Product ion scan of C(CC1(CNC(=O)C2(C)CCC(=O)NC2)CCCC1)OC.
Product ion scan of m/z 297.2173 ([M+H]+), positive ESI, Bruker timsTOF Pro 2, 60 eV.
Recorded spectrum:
67.0549	79
69.0707	14
79.0548	33
81.0707	44
82.0654	25
84.0816	42
94.0653	13
95.0500	13
96.0811	13
99.0685	12
100.0756	11
109.1018	49
112.0760	100
126.1284	25
128.0705	24
139.0873	13
Collision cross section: 169.2
